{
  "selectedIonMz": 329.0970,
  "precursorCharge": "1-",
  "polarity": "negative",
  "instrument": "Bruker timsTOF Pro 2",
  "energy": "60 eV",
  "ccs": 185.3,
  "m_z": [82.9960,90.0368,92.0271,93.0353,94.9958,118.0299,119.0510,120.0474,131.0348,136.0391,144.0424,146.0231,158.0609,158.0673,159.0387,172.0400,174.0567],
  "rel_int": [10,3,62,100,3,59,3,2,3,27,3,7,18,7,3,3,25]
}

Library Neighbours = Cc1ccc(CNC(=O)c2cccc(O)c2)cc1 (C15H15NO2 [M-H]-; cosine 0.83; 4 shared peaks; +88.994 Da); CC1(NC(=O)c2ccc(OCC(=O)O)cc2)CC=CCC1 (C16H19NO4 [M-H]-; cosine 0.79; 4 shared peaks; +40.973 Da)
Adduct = [M-H]-
Formula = C17H18N2O3S
Fragments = 174.0567 C10H8NO2-, 136.0391 C7H6NO2-, 118.0299 C7H4NO-, 93.0353 C6H5O-, 92.0271 C6H4O-
Groups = amide, lactam, phenol, benzene ring, thiophene
Smiles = CN1C(=O)CCC(NC(=O)c2cccc(O)c2)C1c1cccs1
Name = 3-hydroxy-N-[1-methyl-6-oxo-2-(thiophen-2-yl)piperidin-3-yl]benzamide
